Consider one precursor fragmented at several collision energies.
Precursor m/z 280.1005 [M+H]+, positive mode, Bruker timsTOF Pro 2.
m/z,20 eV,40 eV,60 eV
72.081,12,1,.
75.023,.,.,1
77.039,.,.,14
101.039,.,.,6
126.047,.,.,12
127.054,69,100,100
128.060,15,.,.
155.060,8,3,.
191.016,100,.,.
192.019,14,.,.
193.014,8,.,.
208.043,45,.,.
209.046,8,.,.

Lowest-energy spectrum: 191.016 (C10H7O2S+) on top. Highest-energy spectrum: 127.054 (C10H7+) on top.
Annotate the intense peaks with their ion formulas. 208.043 C10H10NO2S+, 191.016 C10H7O2S+, 127.054 C10H7+, 126.047 C10H6+, 77.039 C6H5+, 72.081 C4H10N+
Neutral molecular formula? C14H17NO3S
Which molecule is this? N-(1-hydroxybutan-2-yl)naphthalene-2-sulfonamide
In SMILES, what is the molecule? CCC(CO)NS(=O)(=O)c1ccc2ccccc2c1
